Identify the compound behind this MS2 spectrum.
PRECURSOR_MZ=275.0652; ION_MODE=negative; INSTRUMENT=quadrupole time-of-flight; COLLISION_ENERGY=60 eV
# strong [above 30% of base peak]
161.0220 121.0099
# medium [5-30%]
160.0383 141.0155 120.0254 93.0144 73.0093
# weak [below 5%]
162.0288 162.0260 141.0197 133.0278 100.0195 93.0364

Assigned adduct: [M-H]-. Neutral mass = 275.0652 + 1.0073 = 276.0725 Da.
Taking C11H11F3N2O3 from the 39 candidates at 10 ppm (+1.1 ppm error, RDBE 6).
Product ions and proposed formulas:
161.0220 C7H4F3O-, loss of C4H6N2O2
141.0155 C7H3F2O-, loss of C4H7FN2O2
121.0099 C7H2FO-, loss of C4H8F2N2O2
100.0195 C7H2N-, loss of C4H8F3NO3
Rough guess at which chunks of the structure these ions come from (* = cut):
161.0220 *Oc1cccc(C(F)(F)F)c1
The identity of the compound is CNC(=O)NC(=O)COc1cccc(C(F)(F)F)c1, formula C11H11F3N2O3.
